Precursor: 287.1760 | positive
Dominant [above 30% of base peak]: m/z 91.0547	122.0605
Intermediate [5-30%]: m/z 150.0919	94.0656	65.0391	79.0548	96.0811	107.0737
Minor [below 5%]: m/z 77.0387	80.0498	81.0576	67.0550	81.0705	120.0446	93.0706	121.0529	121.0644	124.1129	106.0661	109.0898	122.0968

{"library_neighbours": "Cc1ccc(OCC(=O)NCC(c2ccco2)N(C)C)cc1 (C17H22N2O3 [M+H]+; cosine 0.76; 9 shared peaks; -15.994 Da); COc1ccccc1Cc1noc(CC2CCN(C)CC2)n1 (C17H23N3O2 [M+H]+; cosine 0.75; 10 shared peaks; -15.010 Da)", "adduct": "[M+H]+", "candidate_formulas": "C9H24ClFN6O (+1.1 ppm), C17H22N2O2 (+2.1 ppm), C7H23FN8OS (-4.3 ppm); 16 CHNOPSFCl formulas within 10 ppm", "formula": "C17H22N2O2", "precursor_ion": "C17H23N2O2+", "fragments": "150.0919 C9H12NO+; 122.0605 C7H8NO+; 94.0656 C6H8N+; 91.0547 C7H7+; 65.0391 C5H5+", "groups": "amide; methoxy; benzene ring", "smiles": "O(C)c1ccccc1CNC(=O)c1cc(C)n(CC)c1C", "instrument": "Bruker timsTOF Pro 2", "collision_energy": "60 eV", "ccs": "170.2"}
